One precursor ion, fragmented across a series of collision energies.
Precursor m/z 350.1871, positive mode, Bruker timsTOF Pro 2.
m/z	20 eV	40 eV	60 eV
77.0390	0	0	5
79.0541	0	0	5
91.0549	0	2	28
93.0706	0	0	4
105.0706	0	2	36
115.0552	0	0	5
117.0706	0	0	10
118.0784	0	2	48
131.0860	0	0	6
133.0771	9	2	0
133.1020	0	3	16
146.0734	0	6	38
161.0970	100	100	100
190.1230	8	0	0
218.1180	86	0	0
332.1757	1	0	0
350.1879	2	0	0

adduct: [M+H]+
fragments: 218.1180 C13H16NO2+; 161.0970 C11H13O+; 133.1020 C10H13+; 118.0784 C9H10+; 91.0549 C7H7+
formula: C21H23N3O2
smiles: CC(C)(C)c1ccc(C(=O)NCC(=O)Nc2ccccc2CC#N)cc1
